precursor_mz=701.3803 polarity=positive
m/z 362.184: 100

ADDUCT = [2M+Na]+
FORMULA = C20H25N3O2
FRAGMENTS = 362.184 C20H25N3NaO2+
INSTRUMENT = Bruker timsTOF Pro 2
COLLISION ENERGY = stepped 20/40/60 eV
CCS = 265.2
